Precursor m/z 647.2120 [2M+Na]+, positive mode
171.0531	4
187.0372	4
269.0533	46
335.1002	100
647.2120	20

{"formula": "C17H16N2O4", "fragments": "335.1002 C17H16N2NaO4+, 269.0533 C12H10N2NaO4+, 187.0372 C9H8NaO3+, 171.0531 C8H8N2NaO+", "rdbe": "11", "smiles": "Cc1nc2cc(NC(=O)C3C4C=CC(C4)C3C(=O)O)ccc2o1", "name": "3-[(2-methyl-1,3-benzoxazol-5-yl)carbamoyl]bicyclo[2.2.1]hept-5-ene-2-carboxylic acid", "instrument": "Bruker timsTOF Pro 2", "collision_energy": "stepped 20/40/60 eV", "ccs": "234.9"}
